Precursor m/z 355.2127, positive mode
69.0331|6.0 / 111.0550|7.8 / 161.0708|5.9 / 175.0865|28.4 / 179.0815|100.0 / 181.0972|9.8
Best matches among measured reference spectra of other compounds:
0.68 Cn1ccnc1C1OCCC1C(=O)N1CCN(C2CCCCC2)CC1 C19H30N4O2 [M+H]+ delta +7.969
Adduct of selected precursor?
[M+H]+
Assigned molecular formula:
C20H26N4O2
Which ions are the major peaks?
181.0972 C9H13N2O2+, 179.0815 C9H11N2O2+, 175.0865 C10H11N2O+
What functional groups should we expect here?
amide; aniline nitrogen; benzene ring; imidazole
Structure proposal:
Cn1ccnc1C1OCCC1C(=O)N1CCCN(c2ccccc2)CC1
Instrument:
Orbitrap ID-X
CE:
NCE 45%
